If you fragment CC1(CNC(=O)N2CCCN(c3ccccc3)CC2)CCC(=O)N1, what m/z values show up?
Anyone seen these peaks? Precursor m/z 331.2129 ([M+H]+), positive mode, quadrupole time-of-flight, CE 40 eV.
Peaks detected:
106.066 8 C7H8N+
112.077 5 C6H10NO+
120.082 18 C8H10N+
132.081 8 C9H10N+
134.098 22 C9H12N+
149.108 22 C9H13N2+
155.083 27 C7H11N2O2+
174.116 14 C11H14N2+
175.088 95 C10H11N2O+
175.121 11
177.140 100 C11H17N2+
203.119 14 C12H15N2O+
CCS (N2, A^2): 173.1
